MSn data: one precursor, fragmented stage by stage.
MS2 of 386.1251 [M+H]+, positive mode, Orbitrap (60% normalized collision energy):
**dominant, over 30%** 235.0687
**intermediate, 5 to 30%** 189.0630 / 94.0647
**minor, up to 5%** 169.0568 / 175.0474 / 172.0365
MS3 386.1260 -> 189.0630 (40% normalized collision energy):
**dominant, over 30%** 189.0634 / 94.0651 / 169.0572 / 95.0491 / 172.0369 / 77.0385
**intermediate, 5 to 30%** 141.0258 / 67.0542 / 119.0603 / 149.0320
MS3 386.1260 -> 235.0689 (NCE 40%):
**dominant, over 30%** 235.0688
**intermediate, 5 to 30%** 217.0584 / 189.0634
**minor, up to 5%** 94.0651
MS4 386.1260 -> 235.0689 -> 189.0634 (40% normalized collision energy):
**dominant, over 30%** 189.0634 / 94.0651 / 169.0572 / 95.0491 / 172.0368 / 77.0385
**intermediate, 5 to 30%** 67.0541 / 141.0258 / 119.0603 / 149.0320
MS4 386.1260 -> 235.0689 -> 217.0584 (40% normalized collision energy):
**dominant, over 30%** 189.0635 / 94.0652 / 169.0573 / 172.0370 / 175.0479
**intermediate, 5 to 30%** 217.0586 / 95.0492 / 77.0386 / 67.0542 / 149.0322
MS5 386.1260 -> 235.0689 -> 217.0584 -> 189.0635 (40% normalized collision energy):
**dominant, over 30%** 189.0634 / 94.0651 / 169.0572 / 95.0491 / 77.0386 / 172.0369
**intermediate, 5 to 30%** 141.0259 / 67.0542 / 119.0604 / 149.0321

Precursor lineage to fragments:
C16H19F3N5OS+ -(C8H11N3OS)-> C8H8F3N2+
FORMULA	C16H18F3N5OS
SMILES	O=C(c1nc(C(F)(F)F)n2c1CCCC2)N1CCN(c2nccs2)CC1
